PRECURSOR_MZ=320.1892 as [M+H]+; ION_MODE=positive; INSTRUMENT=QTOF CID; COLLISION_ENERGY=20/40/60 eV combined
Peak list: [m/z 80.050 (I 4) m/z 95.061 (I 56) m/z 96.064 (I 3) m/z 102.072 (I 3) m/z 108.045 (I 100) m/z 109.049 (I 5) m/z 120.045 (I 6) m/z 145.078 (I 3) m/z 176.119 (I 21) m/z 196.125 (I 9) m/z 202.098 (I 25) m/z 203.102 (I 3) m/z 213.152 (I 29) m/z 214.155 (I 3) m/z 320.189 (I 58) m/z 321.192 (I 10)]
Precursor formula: C16H23FN5O+. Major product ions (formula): 213.152 C10H18FN4+, 202.098 C11H12N3O+, 196.125 C10H15FN3+, 120.045 C7H6NO+, 108.045 C6H6NO+. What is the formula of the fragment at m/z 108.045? C6H6NO+. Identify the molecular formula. C16H22FN5O. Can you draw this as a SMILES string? Cc1[nH]ccc1C(=O)NCC1CC(F)CN1Cc1ccnn1C.
